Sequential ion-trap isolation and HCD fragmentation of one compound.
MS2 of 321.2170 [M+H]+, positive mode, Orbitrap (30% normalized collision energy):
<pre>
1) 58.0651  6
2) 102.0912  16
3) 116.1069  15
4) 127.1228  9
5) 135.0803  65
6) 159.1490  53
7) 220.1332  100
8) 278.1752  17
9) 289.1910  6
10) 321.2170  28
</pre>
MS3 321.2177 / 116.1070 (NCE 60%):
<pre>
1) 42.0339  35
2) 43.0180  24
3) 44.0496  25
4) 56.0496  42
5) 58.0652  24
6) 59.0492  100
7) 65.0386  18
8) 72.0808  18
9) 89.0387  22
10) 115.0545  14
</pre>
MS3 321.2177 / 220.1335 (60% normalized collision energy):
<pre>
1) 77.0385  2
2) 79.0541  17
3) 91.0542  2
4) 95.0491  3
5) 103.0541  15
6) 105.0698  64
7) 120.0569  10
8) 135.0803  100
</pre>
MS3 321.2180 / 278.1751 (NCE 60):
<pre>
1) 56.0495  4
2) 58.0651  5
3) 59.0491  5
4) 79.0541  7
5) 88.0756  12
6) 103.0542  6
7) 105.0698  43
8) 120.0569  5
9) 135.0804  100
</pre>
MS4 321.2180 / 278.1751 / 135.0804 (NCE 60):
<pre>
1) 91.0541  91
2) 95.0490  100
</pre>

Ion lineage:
C18H29N2O3+, minus C12H15NO2 gives C6H14NO+
C18H29N2O3+, minus C5H11NO gives C13H18NO2+
C18H29N2O3+, minus C2H5N gives C16H24NO3+, minus C7H13NO2 gives C9H11O+
Formula	C18H28N2O3
Smiles	COCCN1CCCN(C(=O)C(C)c2cccc(OC)c2)CC1
Name	1-[4-(2-methoxyethyl)-1,4-diazepan-1-yl]-2-(3-methoxyphenyl)propan-1-one
